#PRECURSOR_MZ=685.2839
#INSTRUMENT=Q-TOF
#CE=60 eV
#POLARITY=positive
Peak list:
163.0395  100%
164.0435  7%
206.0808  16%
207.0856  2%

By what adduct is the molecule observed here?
[2M+H]+
Anyone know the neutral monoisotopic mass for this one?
342.1380
Any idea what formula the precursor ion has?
C38H39F2N4O6+
What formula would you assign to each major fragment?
206.0808 C11H12NO3+; 163.0395 C9H7O3+
m/z 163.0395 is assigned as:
C9H7O3+
Which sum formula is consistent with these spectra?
C19H19FN2O3
Ring/double-bond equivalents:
11
Which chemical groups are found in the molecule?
amide; secondary amine; benzene ring; piperazine; aryl fluoride
Structure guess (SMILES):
N1CCN(C(=O)c2cccc3c2OCCO3)C(c2cccc(F)c2)C1
